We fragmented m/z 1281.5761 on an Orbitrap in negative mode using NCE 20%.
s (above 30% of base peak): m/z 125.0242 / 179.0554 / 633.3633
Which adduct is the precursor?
[M-H]-
Based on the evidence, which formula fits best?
C59H94O30
Which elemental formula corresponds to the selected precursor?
C59H93O30-
Which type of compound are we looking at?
Terpene glycosides
What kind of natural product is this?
Terpenoids / Triterpenoids / Oleanane triterpenoids
Q: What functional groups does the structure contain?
carboxylic acid; ester; alcohol; glycoside
What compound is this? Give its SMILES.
CC1(C)CCC2(C(=O)OC3OC(COC4OC(COC5OC(CO)C(O)C(O)C5O)C(O)C(O)C4O)C(O)C(OC4OC(CO)C(O)C(O)C4O)C3O)C(O)CC3(C)C(=CCC4C5(C)CCC(OC6OCC(O)C(O)C6O)C(C)(C(=O)O)C5CCC43C)C2C1
What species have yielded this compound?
Saponaria officinalis
